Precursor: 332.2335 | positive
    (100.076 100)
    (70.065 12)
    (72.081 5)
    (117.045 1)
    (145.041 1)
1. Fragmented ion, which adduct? [M+H]+
2. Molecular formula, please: C19H29N3O2
3. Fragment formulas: 100.076 C5H10NO+, 72.081 C4H10N+, 70.065 C4H8N+
4. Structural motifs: amide, tertiary amine, benzene ring, piperazine, morpholine
5. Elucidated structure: O=C(CN1CCOCC1)N1CCN(CCCc2ccccc2)CC1
6. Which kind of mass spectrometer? Bruker timsTOF Pro 2
7. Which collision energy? 60 eV
8. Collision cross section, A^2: 190.1
